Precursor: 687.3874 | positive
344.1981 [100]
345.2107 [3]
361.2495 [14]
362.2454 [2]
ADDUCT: [2M+H]+
FORMULA: C19H25N3O3
INSTRUMENT: Bruker timsTOF Pro 2
COLLISION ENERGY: 20 eV
CCS: 261.3
